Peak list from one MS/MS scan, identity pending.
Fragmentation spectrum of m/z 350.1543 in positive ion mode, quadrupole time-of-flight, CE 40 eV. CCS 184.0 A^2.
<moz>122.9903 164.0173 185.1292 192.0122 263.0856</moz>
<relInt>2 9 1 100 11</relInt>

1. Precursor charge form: [M+H]+
2. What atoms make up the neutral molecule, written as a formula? C17H23N3O3S
3. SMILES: Cc1sc(-c2ccco2)nc1C(=O)NCC(C)CN1CCOCC1
